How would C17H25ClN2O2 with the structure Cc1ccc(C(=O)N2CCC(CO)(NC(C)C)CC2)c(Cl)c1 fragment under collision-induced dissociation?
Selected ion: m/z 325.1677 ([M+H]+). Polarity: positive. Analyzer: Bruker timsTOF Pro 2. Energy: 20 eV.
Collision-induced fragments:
|Peak m/z|Height [%]|
|-----|-----|
|96.081|2|
|153.011|36|
|248.084|4|
|254.095|5|
|266.095|100|
|325.169|27|
CCS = 172.6
